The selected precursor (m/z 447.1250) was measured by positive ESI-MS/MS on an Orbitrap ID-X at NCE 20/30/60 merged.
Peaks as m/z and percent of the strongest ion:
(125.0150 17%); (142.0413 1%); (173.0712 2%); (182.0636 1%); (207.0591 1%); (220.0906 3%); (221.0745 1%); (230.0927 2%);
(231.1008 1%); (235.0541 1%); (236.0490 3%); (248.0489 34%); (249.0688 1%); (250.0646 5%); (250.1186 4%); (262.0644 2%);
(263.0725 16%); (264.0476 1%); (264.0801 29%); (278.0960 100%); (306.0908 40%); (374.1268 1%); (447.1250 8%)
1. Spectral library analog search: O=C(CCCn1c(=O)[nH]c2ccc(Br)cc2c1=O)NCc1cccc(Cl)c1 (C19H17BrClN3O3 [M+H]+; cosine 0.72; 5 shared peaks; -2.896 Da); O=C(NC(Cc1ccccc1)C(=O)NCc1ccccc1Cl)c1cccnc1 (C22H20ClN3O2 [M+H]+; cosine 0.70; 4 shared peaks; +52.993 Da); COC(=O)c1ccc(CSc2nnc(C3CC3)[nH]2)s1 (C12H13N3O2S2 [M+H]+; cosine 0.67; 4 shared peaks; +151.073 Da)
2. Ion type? [M+H]+
3. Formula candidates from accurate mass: C20H25Cl2FN2O4 (+0.4 ppm), C21H23ClN4O3S (-0.5 ppm), C27H23FOS2 (+0.6 ppm), C12H25ClFN8O3PS (-0.7 ppm), C20H20FN4O5P (+4.9 ppm); 158 CHNOPSFCl formulas within 5 ppm
4. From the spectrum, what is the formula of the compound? C21H23ClN4O3S
5. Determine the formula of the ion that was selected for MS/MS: C21H24ClN4O3S+
6. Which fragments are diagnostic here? 125.0150 = chlorobenzyl
7. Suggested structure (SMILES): CCCc1cnc2c(c1SCC(=O)NCc1ccccc1Cl)c(=O)n(C)c(=O)n2C
